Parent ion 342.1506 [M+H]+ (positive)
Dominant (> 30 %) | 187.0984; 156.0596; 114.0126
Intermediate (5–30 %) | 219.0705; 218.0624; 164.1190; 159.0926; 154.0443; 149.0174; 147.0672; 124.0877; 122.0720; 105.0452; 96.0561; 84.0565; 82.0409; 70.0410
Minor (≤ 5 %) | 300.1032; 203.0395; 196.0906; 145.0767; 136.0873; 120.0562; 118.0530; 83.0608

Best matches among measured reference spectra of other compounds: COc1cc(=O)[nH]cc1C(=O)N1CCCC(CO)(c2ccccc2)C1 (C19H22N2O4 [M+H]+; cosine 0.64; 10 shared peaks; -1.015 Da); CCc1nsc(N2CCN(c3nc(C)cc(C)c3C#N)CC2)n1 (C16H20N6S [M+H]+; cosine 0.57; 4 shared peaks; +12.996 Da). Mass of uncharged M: 341.1423. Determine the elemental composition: C16H19N7S. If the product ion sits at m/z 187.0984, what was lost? C6H9N3S. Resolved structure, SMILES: c1ncccc1-c1nnc(SCc2ncnn2CCC)n1CC=C. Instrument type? Bruker timsTOF Pro 2. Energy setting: 40 eV. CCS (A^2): 182.6.
